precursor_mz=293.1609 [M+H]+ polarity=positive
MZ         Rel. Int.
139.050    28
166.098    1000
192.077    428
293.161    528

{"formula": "C14H20N4O3", "smiles": "CN(C)C(=O)c1cc(NC(=O)NC2(C)CCOC2)ccn1", "instrument": "Orbitrap ID-X", "collision_energy": "NCE 20%"}
